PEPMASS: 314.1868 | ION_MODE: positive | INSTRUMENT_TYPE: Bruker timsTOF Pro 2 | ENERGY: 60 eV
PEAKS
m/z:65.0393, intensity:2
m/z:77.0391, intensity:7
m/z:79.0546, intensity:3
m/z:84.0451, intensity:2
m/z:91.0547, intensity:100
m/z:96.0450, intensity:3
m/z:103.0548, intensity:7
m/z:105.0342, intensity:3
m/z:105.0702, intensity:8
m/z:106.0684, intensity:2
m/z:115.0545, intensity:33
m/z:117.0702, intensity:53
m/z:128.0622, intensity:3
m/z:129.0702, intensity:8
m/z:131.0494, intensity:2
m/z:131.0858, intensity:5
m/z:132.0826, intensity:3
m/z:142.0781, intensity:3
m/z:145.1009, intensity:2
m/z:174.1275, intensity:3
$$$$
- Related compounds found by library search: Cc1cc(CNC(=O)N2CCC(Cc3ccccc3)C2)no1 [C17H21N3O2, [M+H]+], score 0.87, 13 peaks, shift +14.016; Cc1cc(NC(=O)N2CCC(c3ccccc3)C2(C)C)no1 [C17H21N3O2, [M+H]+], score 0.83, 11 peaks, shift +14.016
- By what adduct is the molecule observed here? [M+H]+
- Mass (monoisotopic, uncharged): 313.1790
- Candidate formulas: C18H23N3O2 (+1.6 ppm), C15H24FN3O3 (-2.1 ppm), C15H27N3O2S (-9.2 ppm); 26 CHNOPSFCl formulas within 10 ppm
- Assigned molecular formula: C18H23N3O2
- Groups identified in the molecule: urea, benzene ring, pyrrolidine
- Can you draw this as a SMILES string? c1ccccc1C1CC(C)(C)CN1C(=O)NCc1cc(C)on1
